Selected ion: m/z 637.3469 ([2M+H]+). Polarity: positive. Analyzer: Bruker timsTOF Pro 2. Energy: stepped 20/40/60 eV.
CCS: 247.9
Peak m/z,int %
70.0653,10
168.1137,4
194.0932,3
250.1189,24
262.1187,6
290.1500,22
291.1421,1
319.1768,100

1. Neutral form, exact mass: 318.1692
2. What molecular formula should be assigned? C16H22N4O3
3. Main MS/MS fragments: 319.1768 C16H23N4O3+; 290.1500 C15H20N3O3+; 262.1187 C13H16N3O3+; 250.1189 C12H16N3O3+; 168.1137 C8H14N3O+; 70.0653 C4H8N+
4. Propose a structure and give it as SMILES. Cc1noc(C2CCN(C(=O)C3CC(=O)N(C4CC4)C3)CC2)n1
